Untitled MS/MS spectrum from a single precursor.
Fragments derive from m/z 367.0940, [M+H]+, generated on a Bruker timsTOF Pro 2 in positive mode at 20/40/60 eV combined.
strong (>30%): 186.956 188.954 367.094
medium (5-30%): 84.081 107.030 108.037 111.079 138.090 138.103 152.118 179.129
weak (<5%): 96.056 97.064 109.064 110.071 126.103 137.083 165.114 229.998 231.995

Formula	C16H20BrFN4
Smiles	CC(C)Cc1nnc2n1CCN(Cc1ccc(Br)c(F)c1)C2
